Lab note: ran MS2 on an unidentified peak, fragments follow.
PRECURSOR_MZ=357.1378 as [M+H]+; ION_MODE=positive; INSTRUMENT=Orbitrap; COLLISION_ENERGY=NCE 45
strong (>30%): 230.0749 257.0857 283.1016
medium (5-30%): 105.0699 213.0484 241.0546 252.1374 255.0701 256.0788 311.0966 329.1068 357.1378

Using [M+H]+, the arithmetic 357.1378 - 1.0073 gives 356.1305 Da for M.
Of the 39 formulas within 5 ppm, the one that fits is C18H20N4O2S (-0.5 ppm, RDBE 11).
Interpreting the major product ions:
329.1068 C16H17N4O2S+, loss of ethylene (C2H4)
311.0966 C16H15N4OS+, loss of ethanol (C2H6O)
283.1016 C15H15N4S+, loss of C3H6O2
257.0857 C13H13N4S+, loss of C5H8O2
255.0701 C13H11N4S+, loss of C5H10O2
241.0546 C12H9N4S+, loss of C6H12O2
105.0699 C8H9+, loss of C10H12N4O2S
Here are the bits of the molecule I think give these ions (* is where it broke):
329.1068 *OC(=O)C(C)Sc1ncnc2c1cnn2-c1ccc(C)cc1C
311.0966 *C(=O)C(C)Sc1ncnc2c1cnn2-c1ccc(C)cc1C
283.1016 *C(C)Sc1ncnc2c1cnn2-c1ccc(C)cc1C
257.0857 *Sc1ncnc2c1cnn2-c1ccc(C)cc1C
Note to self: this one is CCOC(=O)C(C)Sc1ncnc2c1cnn2-c1ccc(C)cc1C, C18H20N4O2S.
